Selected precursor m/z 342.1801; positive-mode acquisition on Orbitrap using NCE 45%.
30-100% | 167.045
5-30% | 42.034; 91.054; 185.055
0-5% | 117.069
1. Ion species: [M+H]+
2. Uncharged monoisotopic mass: 341.1739
3. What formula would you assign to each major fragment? 167.045 C7H7N2O3+; 91.054 C7H7+; 42.034 C2H4N+
4. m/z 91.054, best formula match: C7H7+
5. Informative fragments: 91.054 = benzyl/tropylium
6. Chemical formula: C19H23N3O3
7. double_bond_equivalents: 10
8. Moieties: amide, methoxy, benzene ring, piperidine, pyrimidine
9. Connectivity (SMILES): COc1ncnc(OC)c1C(=O)N1CCC(Cc2ccccc2)CC1
